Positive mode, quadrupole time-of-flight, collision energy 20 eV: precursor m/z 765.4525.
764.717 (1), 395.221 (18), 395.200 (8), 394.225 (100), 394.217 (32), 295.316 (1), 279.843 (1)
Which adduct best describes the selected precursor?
[2M+Na]+
Which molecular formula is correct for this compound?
C20H29N5O2
